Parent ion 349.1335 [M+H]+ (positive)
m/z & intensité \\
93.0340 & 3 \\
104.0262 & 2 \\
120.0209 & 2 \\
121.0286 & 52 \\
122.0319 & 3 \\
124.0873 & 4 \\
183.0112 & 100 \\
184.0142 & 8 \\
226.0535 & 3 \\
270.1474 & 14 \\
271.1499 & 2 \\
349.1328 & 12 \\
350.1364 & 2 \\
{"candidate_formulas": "C24H16N2O (-0.1 ppm), C16H18ClFN6 (-0.9 ppm), C16H20N4O3S (+1.8 ppm), C14H22F2N4S2 (+2.4 ppm), C19H16F4N2 (+3.6 ppm); 88 CHNOPSFCl formulas within 10 ppm", "formula": "C16H20N4O3S", "smiles": "C1Cn2c(nnc2C(C)C)CN1C(=O)c1ccc(S(C)(=O)=O)cc1", "instrument": "Bruker timsTOF Pro 2", "collision_energy": "40 eV", "ccs": "191.9"}
